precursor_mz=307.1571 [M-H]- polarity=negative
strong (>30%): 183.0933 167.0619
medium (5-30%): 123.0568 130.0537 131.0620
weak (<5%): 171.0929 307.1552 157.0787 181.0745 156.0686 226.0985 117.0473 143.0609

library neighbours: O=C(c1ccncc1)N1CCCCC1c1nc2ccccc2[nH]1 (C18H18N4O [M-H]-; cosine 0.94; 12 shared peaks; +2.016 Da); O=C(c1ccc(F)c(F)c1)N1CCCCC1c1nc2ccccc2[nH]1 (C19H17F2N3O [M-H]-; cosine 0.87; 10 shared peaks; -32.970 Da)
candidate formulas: C18H20N4O (+2.2 ppm), C8H18F2N10O (+3.5 ppm), C8H21FN10S (-3.8 ppm), C15H24N4OS (-8.8 ppm), C16H30Cl2O (-9.7 ppm); 25 CHNOPSFCl formulas within 10 ppm
formula: C18H20N4O
groups: amide, benzene ring, piperidine, imidazole
smiles: Cn1cccc1C(=O)N1CCCCC1c1nc2ccccc2[nH]1
instrument: Bruker timsTOF Pro 2
collision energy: 40 eV
ccs: 176.1
